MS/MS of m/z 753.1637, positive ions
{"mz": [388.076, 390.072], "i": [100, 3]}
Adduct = [2M+Na]+
Formula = C16H19N3O3S2
Precursor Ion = C32H38N6NaO6S4+
Fragments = 388.076 C16H19N3NaO3S2+
Instrument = Bruker timsTOF Pro 2
Collision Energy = 20 eV
Ccs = 267.1
